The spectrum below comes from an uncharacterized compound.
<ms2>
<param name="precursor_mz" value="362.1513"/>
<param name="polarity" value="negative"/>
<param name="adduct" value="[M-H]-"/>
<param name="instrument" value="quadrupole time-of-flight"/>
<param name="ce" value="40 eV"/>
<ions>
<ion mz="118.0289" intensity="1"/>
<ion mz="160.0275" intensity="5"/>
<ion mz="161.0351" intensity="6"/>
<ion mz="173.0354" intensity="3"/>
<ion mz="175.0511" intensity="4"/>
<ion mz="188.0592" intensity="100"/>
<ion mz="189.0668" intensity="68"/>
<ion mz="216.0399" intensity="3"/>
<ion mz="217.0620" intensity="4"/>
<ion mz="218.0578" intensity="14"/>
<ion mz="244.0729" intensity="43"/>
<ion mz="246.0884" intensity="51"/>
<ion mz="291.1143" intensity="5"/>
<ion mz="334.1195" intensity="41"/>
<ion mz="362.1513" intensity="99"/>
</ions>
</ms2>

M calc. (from [M-H]-): 362.1513 + 1.0073 = 363.1586 Da
Filtering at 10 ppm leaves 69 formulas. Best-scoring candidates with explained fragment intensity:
C14H26F4NO3P -0.2 ppm, 100%
C21H21N3O3 +0.8 ppm, 99%
C14H21N9OS -1.1 ppm, 99%
C15H27Cl2N5O -1.9 ppm, 99%
C18H22FN3O4 -2.4 ppm, 99%
Rather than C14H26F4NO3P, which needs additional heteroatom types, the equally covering C21H21N3O3 is selected (+0.8 ppm, RDBE 13).
Sub-formulas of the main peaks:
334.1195 C19H16N3O3-, loss of ethylene (C2H4)
246.0884 C12H12N3O3-, loss of C9H8
244.0729 C12H10N3O3-, loss of C9H10
218.0578 C10H8N3O3-, loss of C11H12
217.0620 C11H9N2O3-, loss of C10H11N
189.0668 C10H9N2O2-, loss of C11H11NO
188.0592 C10H8N2O2-, loss of C11H12NO
161.0351 C8H5N2O2-, loss of C13H15NO
160.0275 C8H4N2O2-, loss of C13H16NO
Which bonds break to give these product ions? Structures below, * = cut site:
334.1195 *n1c(=O)[nH]c2cc(C(=O)N(C)C3CCc4ccccc43)ccc2c1=O
246.0884 *N(C)C(=O)c1ccc2c(=O)n(CC)c(=O)[nH]c2c1
244.0729 *N(C)C(=O)c1ccc2c(=O)n(CC)c(=O)[nH]c2c1
218.0578 *N(C)C(=O)c1ccc2c(=O)n(*)c(=O)[nH]c2c1
The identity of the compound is CCn1c(=O)[nH]c2cc(C(=O)N(C)C3CCc4ccccc43)ccc2c1=O, formula C21H21N3O3.
